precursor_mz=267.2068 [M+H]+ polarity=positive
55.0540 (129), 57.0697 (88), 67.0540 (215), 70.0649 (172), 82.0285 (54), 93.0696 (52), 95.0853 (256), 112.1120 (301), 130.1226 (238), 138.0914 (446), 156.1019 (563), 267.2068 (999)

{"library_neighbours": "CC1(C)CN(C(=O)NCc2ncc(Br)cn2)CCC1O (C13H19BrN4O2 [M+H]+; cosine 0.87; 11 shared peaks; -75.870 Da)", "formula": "C15H26N2O2", "precursor_ion": "C15H27N2O2+", "groups": "alcohol; urea; piperidine", "smiles": "CC1(C)CN(C(=O)NCC2=CCCCC2)CCC1O", "instrument": "Orbitrap ID-X", "collision_energy": "NCE 20/30/60 merged"}
